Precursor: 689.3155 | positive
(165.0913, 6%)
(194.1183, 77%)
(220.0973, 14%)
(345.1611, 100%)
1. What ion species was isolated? [2M+H]+
2. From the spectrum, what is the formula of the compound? C19H21FN2O3
3. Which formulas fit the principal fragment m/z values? 345.1611 C19H22FN2O3+; 220.0973 C12H14NO3+; 165.0913 C10H13O2+
4. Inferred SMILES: c12cc(OC)c(OC)cc1CN(C(=O)NCc1cccc(F)c1)CC2
5. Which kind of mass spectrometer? Bruker timsTOF Pro 2
6. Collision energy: 40 eV
7. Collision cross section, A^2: 255.2
